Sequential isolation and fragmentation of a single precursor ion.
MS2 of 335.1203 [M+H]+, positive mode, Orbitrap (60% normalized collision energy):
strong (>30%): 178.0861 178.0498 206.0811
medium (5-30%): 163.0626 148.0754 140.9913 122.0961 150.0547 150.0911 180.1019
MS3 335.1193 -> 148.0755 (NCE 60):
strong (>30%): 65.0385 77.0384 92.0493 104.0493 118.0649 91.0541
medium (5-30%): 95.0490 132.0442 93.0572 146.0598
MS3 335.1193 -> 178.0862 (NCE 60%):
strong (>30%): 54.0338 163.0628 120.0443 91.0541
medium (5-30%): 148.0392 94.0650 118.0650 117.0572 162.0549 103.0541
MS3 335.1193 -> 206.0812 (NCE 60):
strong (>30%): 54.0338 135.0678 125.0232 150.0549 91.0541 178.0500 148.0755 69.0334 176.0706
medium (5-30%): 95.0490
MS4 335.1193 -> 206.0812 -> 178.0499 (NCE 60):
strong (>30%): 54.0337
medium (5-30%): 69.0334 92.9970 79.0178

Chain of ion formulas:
C17H17F2N2O3+ -(C8H7F2NO2)-> C9H10NO+
C17H17F2N2O3+ -(C7H5F2NO)-> C10H12NO2+
C17H17F2N2O3+ -(C6H5F2N)-> C11H12NO3+ -(C2H4)-> C9H8NO3+
FORMULA: C17H16F2N2O3
SMILES: COc1cc(=O)n2c(c1C(=O)Nc1cc(F)cc(F)c1)CCCC2
